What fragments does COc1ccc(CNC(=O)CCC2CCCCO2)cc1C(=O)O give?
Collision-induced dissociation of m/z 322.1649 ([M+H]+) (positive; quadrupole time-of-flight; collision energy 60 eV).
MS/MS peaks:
s, 30-100%	105.0341 [C7H5O+], 133.0295 [C8H5O2+]
m, 5-30%	77.0392 [C6H5+], 165.0552 [C9H9O3+]
w, 0-5%	79.0538 [C6H7+], 81.0712 [C6H9+], 151.0408 [C8H7O3+]
